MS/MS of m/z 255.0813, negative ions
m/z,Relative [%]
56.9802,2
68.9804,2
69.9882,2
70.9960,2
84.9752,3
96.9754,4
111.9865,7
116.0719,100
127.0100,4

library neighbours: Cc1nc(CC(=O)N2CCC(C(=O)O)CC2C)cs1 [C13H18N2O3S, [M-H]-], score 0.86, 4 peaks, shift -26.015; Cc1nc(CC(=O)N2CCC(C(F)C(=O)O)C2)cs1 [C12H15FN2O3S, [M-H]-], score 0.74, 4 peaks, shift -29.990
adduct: [M-H]-
neutral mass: 256.0882
formula: C11H16N2O3S
smiles: c1(CC(=O)N(C)C(CC)C(=O)O)csc(C)n1
instrument: Orbitrap ID-X
collision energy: NCE 60
